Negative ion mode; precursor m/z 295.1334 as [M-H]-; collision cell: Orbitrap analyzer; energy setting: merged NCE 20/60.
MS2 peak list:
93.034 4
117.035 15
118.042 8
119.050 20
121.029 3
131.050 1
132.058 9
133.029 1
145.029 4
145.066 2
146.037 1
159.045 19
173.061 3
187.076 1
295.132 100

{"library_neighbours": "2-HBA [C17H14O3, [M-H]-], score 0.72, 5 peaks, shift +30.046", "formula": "C19H20O3", "fragments": "159.045 C10H7O2-; 145.029 C9H5O2-; 132.058 C9H8O-; 119.050 C8H7O-; 118.042 C8H6O-; 117.035 C8H5O-; 93.034 C6H5O-", "class": "Phenylpropanoids and polyketides > Diarylheptanoids > Linear diarylheptanoids", "smiles": "O=C(C=Cc1ccc(O)cc1)CCCCc1ccc(O)cc1"}
